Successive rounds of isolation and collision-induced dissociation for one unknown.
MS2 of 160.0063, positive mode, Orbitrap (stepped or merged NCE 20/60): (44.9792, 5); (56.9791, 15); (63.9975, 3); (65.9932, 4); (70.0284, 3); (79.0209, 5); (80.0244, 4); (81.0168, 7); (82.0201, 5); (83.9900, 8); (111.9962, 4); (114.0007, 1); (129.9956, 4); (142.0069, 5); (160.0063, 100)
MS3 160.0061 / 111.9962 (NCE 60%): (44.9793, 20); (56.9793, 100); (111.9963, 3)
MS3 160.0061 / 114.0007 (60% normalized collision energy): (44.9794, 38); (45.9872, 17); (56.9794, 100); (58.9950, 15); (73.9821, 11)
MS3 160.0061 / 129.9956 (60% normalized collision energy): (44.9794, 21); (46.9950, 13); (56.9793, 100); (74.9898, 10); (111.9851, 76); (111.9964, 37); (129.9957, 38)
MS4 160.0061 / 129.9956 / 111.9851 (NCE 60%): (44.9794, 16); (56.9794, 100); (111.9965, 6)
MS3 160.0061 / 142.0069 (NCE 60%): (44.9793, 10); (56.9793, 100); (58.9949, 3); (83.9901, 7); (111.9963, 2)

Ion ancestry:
C5H6NO3S+, minus CH2O2 gives C4H4NOS+
C5H6NO3S+, minus CH2O gives C4H4NO2S+, minus H2O gives C4H2NOS+
{"adduct": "[M+H]+", "formula": "C5H5NO3S", "smiles": "O=C(O)c1csc(CO)n1"}
